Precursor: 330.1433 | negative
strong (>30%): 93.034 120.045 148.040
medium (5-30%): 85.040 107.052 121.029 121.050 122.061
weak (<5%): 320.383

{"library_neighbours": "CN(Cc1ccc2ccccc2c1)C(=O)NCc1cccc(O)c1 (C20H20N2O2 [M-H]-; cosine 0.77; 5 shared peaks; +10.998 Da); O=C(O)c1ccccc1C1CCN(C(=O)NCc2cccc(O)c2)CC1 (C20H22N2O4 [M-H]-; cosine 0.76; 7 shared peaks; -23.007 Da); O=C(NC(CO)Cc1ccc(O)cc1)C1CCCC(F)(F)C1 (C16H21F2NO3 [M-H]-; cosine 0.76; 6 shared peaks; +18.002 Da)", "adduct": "[M-H]-", "neutral_mass": "331.1508", "formula": "C15H20F3N3O2", "groups": "phenol, tertiary amine, urea, benzene ring, trifluoromethyl", "smiles": "O=C(NCc1cccc(O)c1)N1CCCN(CC(F)(F)F)CC1", "name": "N-[(3-hydroxyphenyl)methyl]-4-(2,2,2-trifluoroethyl)-1,4-diazepane-1-carboxamide", "instrument": "Bruker timsTOF Pro 2", "collision_energy": "60 eV", "ccs": "169.8"}
